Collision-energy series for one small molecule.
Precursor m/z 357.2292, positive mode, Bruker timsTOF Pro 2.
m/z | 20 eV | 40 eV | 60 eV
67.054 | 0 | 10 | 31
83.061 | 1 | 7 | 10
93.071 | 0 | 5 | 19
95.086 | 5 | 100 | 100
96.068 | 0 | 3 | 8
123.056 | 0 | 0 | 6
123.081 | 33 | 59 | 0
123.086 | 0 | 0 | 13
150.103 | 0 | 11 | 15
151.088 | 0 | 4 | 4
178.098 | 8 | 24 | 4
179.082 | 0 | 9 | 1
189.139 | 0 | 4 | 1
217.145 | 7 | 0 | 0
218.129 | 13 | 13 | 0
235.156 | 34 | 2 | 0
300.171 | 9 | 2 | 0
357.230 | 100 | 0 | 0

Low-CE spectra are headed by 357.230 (C20H29N4O2+); high-CE spectra are headed by 95.086 (C7H11+).
Ion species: [M+H]+
Deduce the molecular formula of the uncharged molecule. C20H28N4O2
2D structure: CC(C(=O)NC1CCC(=O)N(C2CC2)C1c1nccn1C)=C1CCCC1
